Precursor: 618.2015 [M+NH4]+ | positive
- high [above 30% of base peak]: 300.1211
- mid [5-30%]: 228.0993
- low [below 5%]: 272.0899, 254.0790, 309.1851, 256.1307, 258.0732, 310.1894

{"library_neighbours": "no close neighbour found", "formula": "C26H25F9N2O4", "smiles": "C(F)(F)(F)c1cc(CN(C(=O)OC)C2CC(CC)N(C(=O)OCC)c3ccc(C(F)(F)F)cc32)cc(C(F)(F)F)c1", "name": "Torcetrapib", "instrument": "Orbitrap ID-X", "collision_energy": "NCE 20%"}
